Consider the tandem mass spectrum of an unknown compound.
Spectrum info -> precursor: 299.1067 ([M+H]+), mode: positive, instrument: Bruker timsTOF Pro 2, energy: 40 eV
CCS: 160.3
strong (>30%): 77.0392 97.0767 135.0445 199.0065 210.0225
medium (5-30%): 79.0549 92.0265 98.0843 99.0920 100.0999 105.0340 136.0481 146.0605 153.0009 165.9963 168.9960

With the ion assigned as [M+H]+, the free molecule has mass 299.1067 - 1.0073 = 298.0994.
The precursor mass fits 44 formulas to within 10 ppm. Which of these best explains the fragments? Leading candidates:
C12H16FN4O2P -0.2 ppm, 72%
C11H12F2N6O2 +1.5 ppm, 90%
C13H18N2O4S +2.3 ppm, 98%
C16H15ClN4 +3.0 ppm, 50%
The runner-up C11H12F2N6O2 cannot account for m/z 165.9963, which C13H18N2O4S explains as C7H4NO2S+.
Consensus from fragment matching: C13H18N2O4S (+2.3 ppm error, RDBE 6).
So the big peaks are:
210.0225 C9H8NO3S+, loss of C4H11NO
199.0065 C8H7O4S+, loss of C5H12N2
168.9960 C7H5O3S+, loss of C6H14N2O
135.0445 C8H7O2+, loss of C5H12N2O2S
98.0843 C5H10N2+, loss of C8H9O4S
97.0767 C5H9N2+, loss of C8H10O4S
77.0392 C6H5+, loss of C7H14N2O4S; phenyl
Taken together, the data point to COC(=O)c1ccccc1S(=O)(=O)N1CCN(C)CC1 (C13H18N2O4S).
